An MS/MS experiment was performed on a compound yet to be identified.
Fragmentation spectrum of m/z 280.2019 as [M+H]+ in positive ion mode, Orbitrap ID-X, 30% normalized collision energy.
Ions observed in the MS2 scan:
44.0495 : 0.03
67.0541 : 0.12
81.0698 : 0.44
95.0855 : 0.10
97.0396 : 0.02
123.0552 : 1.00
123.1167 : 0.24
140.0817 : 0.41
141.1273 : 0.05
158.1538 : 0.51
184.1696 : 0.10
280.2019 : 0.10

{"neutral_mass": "279.1947", "fragments": "184.1696 C11H22NO+, 158.1538 C9H20NO+, 140.0817 C6H10N3O+, 123.1167 C9H15+, 123.0552 C6H7N2O+, 95.0855 C7H11+, 81.0698 C6H9+, 67.0541 C5H7+", "formula": "C15H25N3O2", "smiles": "CC(NC(CCO)C1CCCCC1)c1ccc(=O)[nH]n1", "name": "6-{1-[(1-cyclohexyl-3-hydroxypropyl)amino]ethyl}-2,3-dihydropyridazin-3-one"}
